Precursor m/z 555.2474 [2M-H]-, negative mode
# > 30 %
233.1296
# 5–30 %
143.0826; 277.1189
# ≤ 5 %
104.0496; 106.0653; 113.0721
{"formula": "C14H18N2O4", "rdbe": "7", "smiles": "CC1OCCC1NC(=O)NCc1ccc(C(=O)O)cc1", "instrument": "Bruker timsTOF Pro 2", "collision_energy": "60 eV", "ccs": "242.0"}
